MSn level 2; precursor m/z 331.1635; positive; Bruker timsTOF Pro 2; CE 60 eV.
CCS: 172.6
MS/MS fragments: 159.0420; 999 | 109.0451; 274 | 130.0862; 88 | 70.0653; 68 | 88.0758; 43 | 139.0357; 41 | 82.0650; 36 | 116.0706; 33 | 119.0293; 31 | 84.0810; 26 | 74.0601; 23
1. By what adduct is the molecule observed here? [M+H]+
2. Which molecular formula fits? C16H21F3N2O2
3. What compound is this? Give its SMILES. O=C(O)CCN1CCCN(Cc2ccc(C(F)(F)F)cc2)CC1
